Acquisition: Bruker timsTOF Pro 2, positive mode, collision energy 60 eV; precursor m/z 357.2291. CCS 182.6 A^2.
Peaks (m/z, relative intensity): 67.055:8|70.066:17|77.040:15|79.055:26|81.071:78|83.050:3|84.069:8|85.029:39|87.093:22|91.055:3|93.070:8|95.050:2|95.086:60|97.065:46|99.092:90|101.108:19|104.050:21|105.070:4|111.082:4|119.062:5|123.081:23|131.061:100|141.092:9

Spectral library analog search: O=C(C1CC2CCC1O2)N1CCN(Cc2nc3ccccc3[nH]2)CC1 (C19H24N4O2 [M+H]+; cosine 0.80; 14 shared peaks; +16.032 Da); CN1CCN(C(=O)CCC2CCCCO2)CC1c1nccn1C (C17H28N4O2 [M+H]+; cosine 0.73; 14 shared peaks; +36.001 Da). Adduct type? [M+H]+. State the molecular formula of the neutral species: C20H28N4O2. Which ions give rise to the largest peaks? 131.061 C8H7N2+; 99.092 C5H11N2+; 81.071 C6H9+. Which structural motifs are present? amide; tertiary amine; benzene ring; piperazine; imidazole. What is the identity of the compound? 1-{4-[(1H-1,3-benzodiazol-2-yl)methyl]piperazin-1-yl}-3-(oxan-2-yl)propan-1-one. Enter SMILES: O=C(CCC1CCCCO1)N1CCN(Cc2nc3ccccc3[nH]2)CC1.
